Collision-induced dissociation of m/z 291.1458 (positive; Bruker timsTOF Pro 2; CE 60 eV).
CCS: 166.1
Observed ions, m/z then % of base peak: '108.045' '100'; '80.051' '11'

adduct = [M+H]+
neutral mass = 290.1379
candidate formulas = C11H19FN4O4 (-1.8 ppm), C14H18N4O3 (+2.2 ppm), C12H20F2N4S (+2.9 ppm), C14H18F4N2 (-7.2 ppm); 18 CHNOPSFCl formulas within 10 ppm
formula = C14H18N4O3
fragments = 108.045 C6H6NO+, 80.051 C5H6N+
smiles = [nH]1ccc(C(=O)N2CC(OC)CC2c2nnc(C)o2)c1C
